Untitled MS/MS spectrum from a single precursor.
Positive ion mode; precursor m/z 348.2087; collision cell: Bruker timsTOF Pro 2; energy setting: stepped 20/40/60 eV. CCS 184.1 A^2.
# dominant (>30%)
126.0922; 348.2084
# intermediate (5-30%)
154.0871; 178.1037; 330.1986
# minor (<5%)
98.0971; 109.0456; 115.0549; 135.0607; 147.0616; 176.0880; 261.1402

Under [M+H]+, neutral M equals 348.2087 - 1.0073 = 347.2014 Da.
Accurate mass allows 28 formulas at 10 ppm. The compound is C19H26FN3O2 (+1.5 ppm, 8 rings plus double bonds).
What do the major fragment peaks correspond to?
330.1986 C19H25FN3O+, loss of water (H2O)
178.1037 C11H13FN+, loss of C8H14N2O2
154.0871 C8H12NO2+, loss of C11H15FN2
135.0607 C9H8F+, loss of C10H19N3O2
126.0922 C7H12NO+, loss of C12H15FN2O
Solution: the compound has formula C19H26FN3O2 and SMILES CCC(C(=O)NC1CCN(C)C1c1ccc(F)cc1)N1CCCC1=O.
